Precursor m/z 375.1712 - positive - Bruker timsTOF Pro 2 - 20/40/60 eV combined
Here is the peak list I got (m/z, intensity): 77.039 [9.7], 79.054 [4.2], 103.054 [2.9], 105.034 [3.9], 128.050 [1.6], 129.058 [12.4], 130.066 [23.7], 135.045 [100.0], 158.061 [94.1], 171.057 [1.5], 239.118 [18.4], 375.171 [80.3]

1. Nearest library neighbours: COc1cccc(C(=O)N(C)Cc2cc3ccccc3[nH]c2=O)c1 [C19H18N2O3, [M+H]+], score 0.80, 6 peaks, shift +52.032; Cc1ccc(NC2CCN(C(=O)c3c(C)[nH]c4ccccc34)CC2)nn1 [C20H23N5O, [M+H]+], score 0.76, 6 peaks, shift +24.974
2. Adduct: [M+H]+
3. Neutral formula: C23H22N2O3
4. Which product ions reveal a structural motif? 135.045 = methylenedioxybenzyl or methoxybenzoyl; 105.034 = benzoyl; 77.039 = phenyl
5. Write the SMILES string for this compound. O=C(c1cccc2ncccc12)N(Cc1ccc2c(c1)OCO2)C1CCCC1
6. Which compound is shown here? N-[(1,3-dioxaindan-5-yl)methyl]-N-cyclopentylquinoline-5-carboxamide
